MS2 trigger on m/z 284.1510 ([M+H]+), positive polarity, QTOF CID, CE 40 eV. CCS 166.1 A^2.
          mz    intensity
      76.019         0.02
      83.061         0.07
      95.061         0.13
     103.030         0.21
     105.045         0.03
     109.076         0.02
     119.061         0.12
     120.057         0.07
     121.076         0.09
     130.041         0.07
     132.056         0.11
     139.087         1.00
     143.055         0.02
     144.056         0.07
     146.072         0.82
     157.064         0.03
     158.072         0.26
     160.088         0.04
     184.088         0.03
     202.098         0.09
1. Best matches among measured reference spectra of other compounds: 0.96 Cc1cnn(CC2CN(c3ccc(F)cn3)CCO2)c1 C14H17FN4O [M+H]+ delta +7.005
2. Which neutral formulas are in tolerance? C15H17N5O (+1.5 ppm), C14H22ClN3O (-5.0 ppm), C14H21NO5 (+6.2 ppm); 17 CHNOPSFCl formulas within 10 ppm
3. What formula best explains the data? C15H17N5O
4. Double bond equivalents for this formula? 10
5. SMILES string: c1c(C#N)ccnc1N1CCOC(Cn2cc(C)cn2)C1
